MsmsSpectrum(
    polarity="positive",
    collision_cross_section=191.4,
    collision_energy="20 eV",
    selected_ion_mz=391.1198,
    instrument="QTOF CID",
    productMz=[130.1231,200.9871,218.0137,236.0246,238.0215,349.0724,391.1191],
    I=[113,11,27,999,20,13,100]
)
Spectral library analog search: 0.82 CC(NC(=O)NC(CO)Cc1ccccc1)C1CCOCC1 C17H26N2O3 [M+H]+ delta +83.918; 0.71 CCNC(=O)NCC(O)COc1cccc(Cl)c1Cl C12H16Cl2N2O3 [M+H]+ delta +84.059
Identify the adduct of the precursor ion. [M+H]+
Monoisotopic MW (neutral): 390.1113
Candidate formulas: C17H20F2O8 (-0.3 ppm), C13H27O9PS (+3.0 ppm), C17H24Cl2N2O4 (+3.1 ppm), C24H22OS2 (+3.4 ppm), C21H18ClF3N2 (+3.7 ppm); 164 CHNOPSFCl formulas within 10 ppm
Deduce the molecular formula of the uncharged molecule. C17H24Cl2N2O4
Identify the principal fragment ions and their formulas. 236.0246 C9H12Cl2NO2+; 130.1231 C7H16NO+
For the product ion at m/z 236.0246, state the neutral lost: C8H13NO2
2D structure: CC(C)OC1CC(NC(=O)NCC(O)COc2cccc(Cl)c2Cl)C1
